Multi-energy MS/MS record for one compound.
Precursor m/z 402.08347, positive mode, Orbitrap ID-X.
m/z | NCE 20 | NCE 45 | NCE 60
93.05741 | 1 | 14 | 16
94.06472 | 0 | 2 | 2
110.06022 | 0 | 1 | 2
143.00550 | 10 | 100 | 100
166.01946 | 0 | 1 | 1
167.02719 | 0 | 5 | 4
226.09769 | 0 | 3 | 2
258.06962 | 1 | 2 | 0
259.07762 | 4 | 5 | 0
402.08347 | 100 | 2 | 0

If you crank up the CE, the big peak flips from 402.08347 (C20H18ClFN3OS+) to 143.00550 (C7H5ClF+).
Give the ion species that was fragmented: [M+H]+. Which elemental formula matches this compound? C20H17ClFN3OS. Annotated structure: c1ccc(Cn2c3c(c(SCc4c(F)cccc4Cl)nc2=O)CCC3)nc1.
